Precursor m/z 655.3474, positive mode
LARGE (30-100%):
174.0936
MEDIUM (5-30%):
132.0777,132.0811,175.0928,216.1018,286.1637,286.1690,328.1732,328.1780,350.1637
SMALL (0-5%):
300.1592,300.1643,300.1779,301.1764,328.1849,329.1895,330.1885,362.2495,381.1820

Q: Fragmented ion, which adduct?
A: [2M+H]+
Q: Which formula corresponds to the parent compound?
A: C17H21N5O2
Q: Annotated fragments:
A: 328.1780 C17H22N5O2+; 216.1018 C13H14NO2+; 132.0811 C9H10N+
Q: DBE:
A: 10
Q: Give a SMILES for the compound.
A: CC(=O)N1CCc2ccccc2C1CC(=O)NCc1cnnn1C
Q: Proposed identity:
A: 2-(2-acetyl-1,2,3,4-tetrahydroisoquinolin-1-yl)-N-[(1-methyl-1H-1,2,3-triazol-5-yl)methyl]acetamide
Q: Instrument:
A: Bruker timsTOF Pro 2
Q: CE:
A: 40 eV
Q: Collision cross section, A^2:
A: 235.7
